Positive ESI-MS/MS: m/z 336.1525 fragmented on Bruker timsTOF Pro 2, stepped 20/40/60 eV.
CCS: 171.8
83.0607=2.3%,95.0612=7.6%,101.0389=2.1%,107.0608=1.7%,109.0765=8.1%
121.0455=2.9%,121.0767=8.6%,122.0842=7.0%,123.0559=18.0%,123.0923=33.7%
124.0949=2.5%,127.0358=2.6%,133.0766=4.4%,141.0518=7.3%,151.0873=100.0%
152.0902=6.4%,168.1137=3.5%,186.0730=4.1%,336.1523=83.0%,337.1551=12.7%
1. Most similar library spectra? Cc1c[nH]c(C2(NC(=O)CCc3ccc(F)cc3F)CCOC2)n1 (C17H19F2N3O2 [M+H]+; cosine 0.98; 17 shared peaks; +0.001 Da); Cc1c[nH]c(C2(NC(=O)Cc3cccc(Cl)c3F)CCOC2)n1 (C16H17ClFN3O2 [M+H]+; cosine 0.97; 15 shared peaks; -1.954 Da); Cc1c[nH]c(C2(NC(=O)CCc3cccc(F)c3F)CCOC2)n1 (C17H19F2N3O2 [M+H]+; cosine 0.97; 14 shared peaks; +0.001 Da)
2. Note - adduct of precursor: [M+H]+
3. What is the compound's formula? C17H19F2N3O2
4. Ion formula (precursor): C17H20F2N3O2+
5. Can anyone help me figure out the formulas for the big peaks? 186.0730 C9H10F2NO+, 141.0518 C8H7F2+, 122.0842 C7H10N2+, 109.0765 C6H9N2+
6. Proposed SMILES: Cc1c[nH]c(C2(NC(=O)CCc3cc(F)ccc3F)CCOC2)n1
7. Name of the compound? 3-(2,5-difluorophenyl)-N-[3-(4-methyl-1H-imidazol-2-yl)oxolan-3-yl]propanamide
